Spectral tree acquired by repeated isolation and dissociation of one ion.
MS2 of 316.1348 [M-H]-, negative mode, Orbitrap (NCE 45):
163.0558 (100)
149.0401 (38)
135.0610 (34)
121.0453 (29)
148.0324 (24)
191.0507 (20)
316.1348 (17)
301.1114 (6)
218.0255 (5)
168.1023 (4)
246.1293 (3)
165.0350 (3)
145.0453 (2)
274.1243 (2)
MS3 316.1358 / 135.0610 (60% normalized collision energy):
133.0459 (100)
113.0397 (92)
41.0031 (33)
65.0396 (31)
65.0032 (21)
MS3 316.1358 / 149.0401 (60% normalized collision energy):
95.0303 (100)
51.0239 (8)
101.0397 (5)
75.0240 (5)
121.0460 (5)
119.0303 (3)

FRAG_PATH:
C18H19FNO3-, minus C9H11NO3 gives C9H8F-
1. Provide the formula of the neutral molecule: C18H20FNO3
2. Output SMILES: CC(=O)C1=C(O)C(=O)N(C2CCCCC2)C1c1ccc(F)cc1
